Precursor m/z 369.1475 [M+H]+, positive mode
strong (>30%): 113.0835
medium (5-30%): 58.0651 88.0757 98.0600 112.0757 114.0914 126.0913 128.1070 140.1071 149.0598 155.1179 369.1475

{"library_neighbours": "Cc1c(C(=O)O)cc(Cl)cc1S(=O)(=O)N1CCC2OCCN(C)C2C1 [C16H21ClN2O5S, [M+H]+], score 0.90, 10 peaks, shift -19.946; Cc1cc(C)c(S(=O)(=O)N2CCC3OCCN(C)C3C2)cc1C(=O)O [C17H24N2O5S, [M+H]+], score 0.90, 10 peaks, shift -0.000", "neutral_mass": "368.1406", "formula": "C17H24N2O5S", "fragments": "155.1179 C8H15N2O+; 126.0913 C7H12NO+; 113.0835 C6H11NO+", "smiles": "C1CN(S(=O)(=O)c2cc(C)c(C)c(C(=O)O)c2)CC2C1OCCN2C", "instrument": "Orbitrap ID-X", "collision_energy": "45% (normalized)"}
